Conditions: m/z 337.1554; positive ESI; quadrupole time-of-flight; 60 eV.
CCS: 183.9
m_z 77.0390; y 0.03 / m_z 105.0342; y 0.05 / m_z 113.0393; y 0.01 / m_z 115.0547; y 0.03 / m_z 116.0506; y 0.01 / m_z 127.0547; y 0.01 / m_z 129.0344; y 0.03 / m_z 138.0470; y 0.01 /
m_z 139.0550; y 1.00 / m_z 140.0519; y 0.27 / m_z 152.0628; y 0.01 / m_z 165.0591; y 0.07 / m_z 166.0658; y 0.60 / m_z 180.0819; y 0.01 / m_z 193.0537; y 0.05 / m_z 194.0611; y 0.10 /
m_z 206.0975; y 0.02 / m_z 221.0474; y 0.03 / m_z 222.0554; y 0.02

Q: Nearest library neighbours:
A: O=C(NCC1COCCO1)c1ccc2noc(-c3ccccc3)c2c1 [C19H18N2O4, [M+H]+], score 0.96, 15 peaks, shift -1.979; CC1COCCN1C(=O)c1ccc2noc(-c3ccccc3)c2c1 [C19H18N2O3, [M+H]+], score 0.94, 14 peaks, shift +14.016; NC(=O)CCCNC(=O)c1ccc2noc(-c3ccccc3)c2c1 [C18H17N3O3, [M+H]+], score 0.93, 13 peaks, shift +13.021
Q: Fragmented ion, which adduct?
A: [M+H]+
Q: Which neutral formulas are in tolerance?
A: C14H25ClF4O2 (+0.6 ppm), C20H20N2O3 (+2.2 ppm), C12H24F4N2O2S (-4.0 ppm), C14H22F2N2O5 (-4.6 ppm), C17H24N2O3S (-7.9 ppm); 53 CHNOPSFCl formulas within 10 ppm
Q: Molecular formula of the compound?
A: C20H20N2O3
Q: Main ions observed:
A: 221.0474 C14H7NO2+; 194.0611 C13H8NO+; 193.0537 C13H7NO+; 166.0658 C12H8N+; 165.0591 C12H7N+; 105.0342 C7H5O+
Q: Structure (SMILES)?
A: c1(-c2ccccc2)onc2ccc(C(=O)N3CCOC(C)(C)C3)cc12
